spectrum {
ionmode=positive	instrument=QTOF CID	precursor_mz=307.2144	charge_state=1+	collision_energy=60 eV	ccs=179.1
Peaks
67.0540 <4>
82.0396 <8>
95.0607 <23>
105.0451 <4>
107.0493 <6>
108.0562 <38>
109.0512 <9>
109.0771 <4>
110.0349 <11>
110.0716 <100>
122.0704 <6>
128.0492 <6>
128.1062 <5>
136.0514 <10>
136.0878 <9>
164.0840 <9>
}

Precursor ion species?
[M+H]+
What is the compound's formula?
C16H26N4O2
Q: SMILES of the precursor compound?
n1(C)cc(N2CCC(NC(C)CC3CCOCC3)C2=O)cn1
